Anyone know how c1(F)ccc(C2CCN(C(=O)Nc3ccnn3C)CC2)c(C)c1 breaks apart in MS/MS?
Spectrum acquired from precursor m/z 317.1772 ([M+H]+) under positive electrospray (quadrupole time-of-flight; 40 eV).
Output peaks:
dominant: [124.0516 [C5H6N3O+]]
intermediate: [123.0614 [C8H8F+] 194.1350 [C12H17FN+]]
minor: [84.0812 [C5H10N+] 96.0563 149.0771 [C10H10F+] 177.1082 [C12H14F+]]
Ion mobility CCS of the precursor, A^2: 185.6
